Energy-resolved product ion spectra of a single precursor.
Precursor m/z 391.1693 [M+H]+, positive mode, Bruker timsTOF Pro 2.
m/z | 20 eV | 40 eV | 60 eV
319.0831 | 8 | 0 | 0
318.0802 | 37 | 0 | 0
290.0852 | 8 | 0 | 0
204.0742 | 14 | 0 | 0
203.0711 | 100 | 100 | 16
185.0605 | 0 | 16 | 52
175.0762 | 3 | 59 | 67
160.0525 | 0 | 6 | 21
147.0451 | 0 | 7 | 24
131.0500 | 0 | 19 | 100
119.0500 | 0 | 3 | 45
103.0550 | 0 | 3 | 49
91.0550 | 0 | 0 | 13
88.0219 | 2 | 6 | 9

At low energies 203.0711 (C12H11O3+) dominates the spectrum; 131.0500 (C9H7O+) does so at high energies.
1. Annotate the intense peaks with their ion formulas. 318.0802 C16H16NO4S+, 203.0711 C12H11O3+, 185.0605 C12H9O2+, 175.0762 C11H11O2+, 160.0525 C10H8O2+, 147.0451 C9H7O2+, 131.0500 C9H7O+, 119.0500 C8H7O+
2. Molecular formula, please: C20H26N2O4S
3. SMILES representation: CC(C)(C)NC(=O)C1CSCN1C(=O)C1CC1c1ccc2c(c1)OCCO2
